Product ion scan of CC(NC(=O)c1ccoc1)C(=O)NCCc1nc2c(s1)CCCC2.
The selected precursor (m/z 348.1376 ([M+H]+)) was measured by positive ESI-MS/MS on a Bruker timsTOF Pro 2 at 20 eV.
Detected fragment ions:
strong (>30%): 183.096 [C9H15N2S+], 348.138 [C17H22N3O3S+]. medium (5-30%): 138.056 [C7H8NO2+], 165.066 [C8H9N2O2+], 166.050 [C8H8NO3+], 166.069 [C9H12NS+]. weak (<5%): 185.093, 193.079 [C10H13N2S+].
Collision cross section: 178.8
